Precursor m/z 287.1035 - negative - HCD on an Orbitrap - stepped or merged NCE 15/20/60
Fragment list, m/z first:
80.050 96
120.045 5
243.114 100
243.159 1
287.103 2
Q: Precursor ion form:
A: [M-H]-
Q: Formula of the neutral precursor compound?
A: C15H16N2O4
Q: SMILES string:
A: COc1ccc(C(NC(=O)c2c[nH]cc2C)C(=O)O)cc1
